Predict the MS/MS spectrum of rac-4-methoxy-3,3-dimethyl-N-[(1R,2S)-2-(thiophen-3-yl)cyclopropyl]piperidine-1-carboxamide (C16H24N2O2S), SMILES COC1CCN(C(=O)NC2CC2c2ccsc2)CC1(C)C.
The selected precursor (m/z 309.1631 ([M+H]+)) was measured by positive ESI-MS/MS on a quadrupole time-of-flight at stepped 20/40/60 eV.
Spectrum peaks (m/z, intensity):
+++ [>30%]: 170.1188. ++ [5-30%]: 123.0271 / 138.0923 / 95.0864 / 96.0822 / 128.0714 / 112.1131 / 187.1447. + [<5%]: 110.0974 / 88.0404 / 309.1637 / 114.0557 / 144.1390 / 97.0115 / 155.1186 / 82.0660.
